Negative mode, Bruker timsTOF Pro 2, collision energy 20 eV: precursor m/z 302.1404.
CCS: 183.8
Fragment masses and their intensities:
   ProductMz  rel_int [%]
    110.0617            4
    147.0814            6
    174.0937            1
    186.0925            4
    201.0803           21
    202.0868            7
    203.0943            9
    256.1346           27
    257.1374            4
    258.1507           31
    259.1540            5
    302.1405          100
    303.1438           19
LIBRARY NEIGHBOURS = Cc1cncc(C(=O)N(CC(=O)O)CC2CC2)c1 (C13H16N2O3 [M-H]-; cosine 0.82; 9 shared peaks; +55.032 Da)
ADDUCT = [M-H]-
NEUTRAL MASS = 303.1471
FORMULA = C17H21NO4
FRAGMENTS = 258.1507 C16H20NO2-; 256.1346 C16H18NO2-; 203.0943 C12H13NO2-; 201.0803 C12H11NO2-; 147.0814 C10H11O-
RDBE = 8
NAME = 1-[4-(cyclopropylmethoxy)benzoyl]piperidine-2-carboxylic acid
SMILES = O=C(O)C1CCCCN1C(=O)c1ccc(OCC2CC2)cc1
